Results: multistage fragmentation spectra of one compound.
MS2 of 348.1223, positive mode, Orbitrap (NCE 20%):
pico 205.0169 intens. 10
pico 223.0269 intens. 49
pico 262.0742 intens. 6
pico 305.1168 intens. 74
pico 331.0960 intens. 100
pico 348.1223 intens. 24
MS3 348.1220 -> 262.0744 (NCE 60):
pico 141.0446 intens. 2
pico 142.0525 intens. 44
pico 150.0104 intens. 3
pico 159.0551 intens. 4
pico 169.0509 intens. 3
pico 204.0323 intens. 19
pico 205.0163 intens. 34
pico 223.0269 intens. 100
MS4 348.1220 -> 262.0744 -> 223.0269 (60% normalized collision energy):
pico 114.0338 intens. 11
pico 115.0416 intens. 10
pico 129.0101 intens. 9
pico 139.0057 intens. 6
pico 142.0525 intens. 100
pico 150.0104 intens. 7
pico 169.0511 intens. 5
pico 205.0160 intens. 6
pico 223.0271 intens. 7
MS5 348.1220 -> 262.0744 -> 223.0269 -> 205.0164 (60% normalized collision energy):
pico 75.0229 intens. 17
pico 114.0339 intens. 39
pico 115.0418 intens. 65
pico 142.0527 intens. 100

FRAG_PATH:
C16H19ClN5O2+ -(C3H6N2O)-> C13H13ClN3O+
Question: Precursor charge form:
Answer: [M+H]+
Question: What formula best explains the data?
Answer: C16H18ClN5O2
Question: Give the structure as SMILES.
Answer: c1cc(-n2ccc(C(=O)N3CCCN(C(N)=O)CC3)n2)ccc1Cl
